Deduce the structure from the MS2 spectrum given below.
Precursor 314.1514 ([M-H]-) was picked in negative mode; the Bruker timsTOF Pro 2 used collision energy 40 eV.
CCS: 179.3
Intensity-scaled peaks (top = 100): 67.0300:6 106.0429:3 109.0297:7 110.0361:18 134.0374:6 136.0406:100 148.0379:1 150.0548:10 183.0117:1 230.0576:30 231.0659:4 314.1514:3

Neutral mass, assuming [M-H]-: 314.1514 + 1.0073 = 315.1587 Da.
10 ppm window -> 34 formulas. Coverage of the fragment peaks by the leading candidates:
C10H21N9OS -1.0 ppm, 100%
C17H21N3O3 +1.2 ppm, 99%
C12H22ClN7O +3.9 ppm, 99%
C15H26NO4P -4.0 ppm, 97%
Tie-break: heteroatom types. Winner C17H21N3O3 (+1.2 ppm, RDBE 9); runner-up C10H21N9OS needs more element kinds.
The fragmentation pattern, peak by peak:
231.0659 C11H9N3O3-, loss of C6H11
230.0576 C11H8N3O3-, loss of C6H12
150.0548 C8H8NO2-, loss of C9H12N2O
110.0361 C4H4N3O-, loss of C13H16O2
67.0300 C3H3N2-, loss of C14H17NO3
For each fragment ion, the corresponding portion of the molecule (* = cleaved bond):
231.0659 *Oc1ccc(CNC(=O)c2cn[nH]c2)cc1O*
230.0576 *Oc1ccc(CNC(=O)c2cn[nH]c2)cc1O*
150.0548 *NCc1ccc(OC)c(O*)c1
110.0361 *NC(=O)c1cn[nH]c1
Assigned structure COc1ccc(CNC(=O)c2cn[nH]c2)cc1OC1CCCC1; molecular formula C17H21N3O3.
